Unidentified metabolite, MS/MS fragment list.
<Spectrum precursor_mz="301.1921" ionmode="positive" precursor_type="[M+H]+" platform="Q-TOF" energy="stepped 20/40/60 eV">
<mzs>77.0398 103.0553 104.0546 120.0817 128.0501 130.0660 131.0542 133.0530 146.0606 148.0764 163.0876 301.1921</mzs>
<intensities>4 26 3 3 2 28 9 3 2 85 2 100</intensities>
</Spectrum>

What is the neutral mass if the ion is [M+H]+? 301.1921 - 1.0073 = 300.1848 Da.
A 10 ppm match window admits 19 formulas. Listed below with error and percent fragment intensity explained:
C11H24N8S +1.2 ppm, 74%
C18H24N2O2 +3.5 ppm, 93%
C13H22F2N6 -8.6 ppm, 77%
C11H21FN8O +8.6 ppm, 74%
C13H22F2N6 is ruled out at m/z 133.0530, a fragment that C18H24N2O2 explains as C8H7NO+.
Fragment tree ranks C18H24N2O2 first (+3.5 ppm, RDBE 8).
Interpretation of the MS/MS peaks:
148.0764 C9H10NO+, loss of C9H15NO
130.0660 C9H8N+, loss of C9H17NO2
103.0553 C8H7+, loss of C10H18N2O2
77.0398 C6H5+, loss of C12H20N2O2
Note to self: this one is O=C(CC(C1CC1)C1CC1)NC1CCCc2[nH]c(=O)ccc21, C18H24N2O2.
